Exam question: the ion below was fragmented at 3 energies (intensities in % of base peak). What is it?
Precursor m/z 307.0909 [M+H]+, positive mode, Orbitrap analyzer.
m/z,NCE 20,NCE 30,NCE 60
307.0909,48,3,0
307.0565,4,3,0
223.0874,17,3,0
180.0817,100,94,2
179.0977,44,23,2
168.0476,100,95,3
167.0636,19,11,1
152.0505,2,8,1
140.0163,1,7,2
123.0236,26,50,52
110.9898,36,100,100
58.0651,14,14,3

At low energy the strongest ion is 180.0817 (C10H11FNO+), but at high energy 110.9898 (C5H3OS+) outgrows it.
Major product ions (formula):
223.0874 C11H12FN2O2+, 180.0817 C10H11FNO+, 179.0977 C10H12FN2+, 168.0476 C8H10NOS+, 167.0636 C8H11N2S+, 123.0236 C7H4FO+, 110.9898 C5H3OS+, 58.0651 C3H8N+
Deduce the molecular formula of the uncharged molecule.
C15H15FN2O2S
Suggested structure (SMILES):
O=C(NCCCNC(=O)c1ccccc1F)c1cccs1
